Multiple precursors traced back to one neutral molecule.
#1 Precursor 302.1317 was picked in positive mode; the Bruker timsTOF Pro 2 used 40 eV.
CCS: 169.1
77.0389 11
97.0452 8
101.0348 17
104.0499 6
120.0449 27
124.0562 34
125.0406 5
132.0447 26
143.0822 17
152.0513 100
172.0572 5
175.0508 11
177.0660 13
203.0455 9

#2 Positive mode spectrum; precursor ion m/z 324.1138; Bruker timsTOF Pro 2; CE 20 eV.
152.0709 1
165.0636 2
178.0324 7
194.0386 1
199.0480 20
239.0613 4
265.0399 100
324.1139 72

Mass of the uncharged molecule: 301.1244 from 302.1317 as [M+H]+; 301.1246 from 324.1138 as [M+Na]+.
1. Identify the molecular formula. C13H17F2N3O3
2. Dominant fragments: from the [M+Na]+ precursor, 265.0399 C10H8F2N2NaO3+; 239.0613 C9H10F2N2NaO2+; 199.0480 C9H8N2NaO2+
3. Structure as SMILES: FC(F)Oc1ccccc1NCC(=O)NC(=O)NCCC
4. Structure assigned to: 1-(2-{[2-(difluoromethoxy)phenyl]amino}acetyl)-3-propylurea
